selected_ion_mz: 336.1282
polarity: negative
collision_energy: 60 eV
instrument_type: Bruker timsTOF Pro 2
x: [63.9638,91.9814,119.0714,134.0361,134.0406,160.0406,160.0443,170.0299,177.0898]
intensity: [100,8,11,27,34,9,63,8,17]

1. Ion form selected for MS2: [M-H]-
2. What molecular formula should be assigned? C17H23NO4S
3. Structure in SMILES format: Cc1ccc(S(=O)(=O)NCC2CC=CC2)cc1C(=O)OC(C)C
